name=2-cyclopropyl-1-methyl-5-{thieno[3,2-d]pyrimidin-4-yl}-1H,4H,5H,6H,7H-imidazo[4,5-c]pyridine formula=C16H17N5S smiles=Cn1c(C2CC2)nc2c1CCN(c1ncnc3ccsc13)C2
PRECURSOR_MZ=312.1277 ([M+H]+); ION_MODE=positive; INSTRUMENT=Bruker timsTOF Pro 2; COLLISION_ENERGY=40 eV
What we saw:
mass/charge,Rel. Int.,annotation
134.0845,3,C8H10N2+
135.0018,10,C6H3N2S+
149.1079,36,C9H13N2+
161.1079,2,C10H13N2+
164.0286,100,C7H6N3S+
